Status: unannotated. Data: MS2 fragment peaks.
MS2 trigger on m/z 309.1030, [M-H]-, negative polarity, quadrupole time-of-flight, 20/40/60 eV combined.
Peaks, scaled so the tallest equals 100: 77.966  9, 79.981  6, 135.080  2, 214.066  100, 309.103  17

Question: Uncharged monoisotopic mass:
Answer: 310.1100
Question: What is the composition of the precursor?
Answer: C13H17N4O3S-
Question: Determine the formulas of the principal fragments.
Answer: 214.066 C8H12N3O2S-; 79.981 H2NO2S-; 77.966 NO2S-
Question: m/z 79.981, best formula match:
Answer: H2NO2S-
Question: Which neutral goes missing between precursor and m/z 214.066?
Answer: C5H5NO
Question: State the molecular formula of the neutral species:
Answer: C13H18N4O3S
Question: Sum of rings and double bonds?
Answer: 7
Question: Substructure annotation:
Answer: sulfonamide; pyrazole
Question: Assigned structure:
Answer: Cc1oncc1CNS(=O)(=O)c1c2c(nn1C)CCCC2
